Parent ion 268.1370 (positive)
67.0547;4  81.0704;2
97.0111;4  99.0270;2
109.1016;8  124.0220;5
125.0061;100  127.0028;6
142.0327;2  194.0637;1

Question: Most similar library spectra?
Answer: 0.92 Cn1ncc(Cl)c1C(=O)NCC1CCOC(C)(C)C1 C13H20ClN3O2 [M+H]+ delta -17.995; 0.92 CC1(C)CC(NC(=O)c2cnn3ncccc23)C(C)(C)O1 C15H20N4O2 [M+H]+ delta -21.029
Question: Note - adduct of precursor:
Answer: [M+H]+
Question: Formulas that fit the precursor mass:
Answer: C12H15F2N5 (+0.6 ppm), C14H21NO2S (+1.6 ppm), C11H22FNO3S (-2.7 ppm), C10H21NO7 (-7.8 ppm); 11 CHNOPSFCl formulas within 10 ppm
Question: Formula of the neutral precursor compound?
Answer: C14H21NO2S
Question: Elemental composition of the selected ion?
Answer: C14H22NO2S+
Question: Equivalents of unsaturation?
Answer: 5
Question: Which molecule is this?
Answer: 5-methyl-N-(2,2,5,5-tetramethyloxolan-3-yl)thiophene-2-carboxamide
Question: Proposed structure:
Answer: Cc1ccc(C(=O)NC2CC(C)(C)OC2(C)C)s1
Question: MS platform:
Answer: Bruker timsTOF Pro 2
Question: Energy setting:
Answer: 40 eV
Question: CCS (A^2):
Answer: 162.8
